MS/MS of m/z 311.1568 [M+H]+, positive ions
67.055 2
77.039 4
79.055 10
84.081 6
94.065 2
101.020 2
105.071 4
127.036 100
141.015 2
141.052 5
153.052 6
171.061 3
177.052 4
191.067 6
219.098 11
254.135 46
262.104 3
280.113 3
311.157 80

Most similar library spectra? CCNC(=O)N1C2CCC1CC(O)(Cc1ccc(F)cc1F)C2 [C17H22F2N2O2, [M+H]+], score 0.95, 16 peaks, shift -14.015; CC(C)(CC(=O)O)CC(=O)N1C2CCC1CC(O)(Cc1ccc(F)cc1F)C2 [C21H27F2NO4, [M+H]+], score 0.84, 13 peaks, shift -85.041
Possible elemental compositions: C16H20F2N2O2 (+0.8 ppm), C18H24ClFO (-1.4 ppm), C14H25F2O3P (-4.6 ppm), C12H27N2O3PS (+4.9 ppm), C15H28Cl2O2 (+9.3 ppm); 28 CHNOPSFCl formulas within 10 ppm
Determine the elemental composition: C16H20F2N2O2
Connectivity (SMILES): C12CCC(CC(O)(Cc3ccc(F)cc3F)C1)N2C(=O)NC
Which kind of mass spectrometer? Bruker timsTOF Pro 2
Which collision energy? 20/40/60 eV combined
CCS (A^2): 170.8
